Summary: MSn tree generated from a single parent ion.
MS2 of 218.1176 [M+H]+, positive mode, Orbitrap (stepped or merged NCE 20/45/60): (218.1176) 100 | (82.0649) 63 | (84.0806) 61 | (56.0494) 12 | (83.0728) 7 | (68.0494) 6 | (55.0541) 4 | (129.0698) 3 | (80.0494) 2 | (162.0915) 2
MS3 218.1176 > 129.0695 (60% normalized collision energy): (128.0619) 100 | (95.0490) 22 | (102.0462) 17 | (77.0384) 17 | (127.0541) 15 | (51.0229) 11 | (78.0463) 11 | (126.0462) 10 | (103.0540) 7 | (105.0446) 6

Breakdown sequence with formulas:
C13H16NO2+ -(C3H7NO2)-> C10H9+
Q: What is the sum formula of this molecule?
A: C13H15NO2
Q: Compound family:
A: Indolizidines
Q: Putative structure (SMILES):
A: O=C1C=C2C=CC3CC2(O1)C1CCCCN31
Q: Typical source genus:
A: Flueggea
